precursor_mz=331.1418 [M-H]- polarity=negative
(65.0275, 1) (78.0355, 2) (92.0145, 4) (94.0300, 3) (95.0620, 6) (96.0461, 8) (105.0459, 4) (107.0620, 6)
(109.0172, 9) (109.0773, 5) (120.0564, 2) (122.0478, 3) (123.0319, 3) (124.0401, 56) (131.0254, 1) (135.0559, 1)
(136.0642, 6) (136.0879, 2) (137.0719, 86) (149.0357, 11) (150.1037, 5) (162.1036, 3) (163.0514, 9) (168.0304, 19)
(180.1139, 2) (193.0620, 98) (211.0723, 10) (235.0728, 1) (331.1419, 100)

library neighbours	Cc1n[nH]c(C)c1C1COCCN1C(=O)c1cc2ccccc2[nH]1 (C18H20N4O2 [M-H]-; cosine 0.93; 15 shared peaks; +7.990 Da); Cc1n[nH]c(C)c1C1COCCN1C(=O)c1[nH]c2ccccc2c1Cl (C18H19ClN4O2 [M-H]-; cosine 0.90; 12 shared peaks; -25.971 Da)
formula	C16H20N4O4
precursor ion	C16H19N4O4-
smiles	O=C(c1ccc(C(=O)OC)[nH]1)N1CCOCC1c1c(C)n[nH]c1C
name	methyl 5-[3-(3,5-dimethyl-1H-pyrazol-4-yl)morpholine-4-carbonyl]-1H-pyrrole-2-carboxylate
instrument	Bruker timsTOF Pro 2
collision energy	stepped 20/40/60 eV
ccs	179.5
